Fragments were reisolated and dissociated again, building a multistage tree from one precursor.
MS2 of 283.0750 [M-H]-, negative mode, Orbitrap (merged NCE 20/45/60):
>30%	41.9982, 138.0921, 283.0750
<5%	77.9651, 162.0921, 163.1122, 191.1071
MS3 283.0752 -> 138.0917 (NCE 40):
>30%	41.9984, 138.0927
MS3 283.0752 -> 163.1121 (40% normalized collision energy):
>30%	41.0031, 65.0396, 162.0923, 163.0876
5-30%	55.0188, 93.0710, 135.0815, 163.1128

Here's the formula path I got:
C12H15N2O4S- -(C4H3NO3S)-> C8H12NO-
formula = C12H16N2O4S
smiles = O=C(NS(=O)(=O)Cc1ccon1)C1CC2CCC1C2
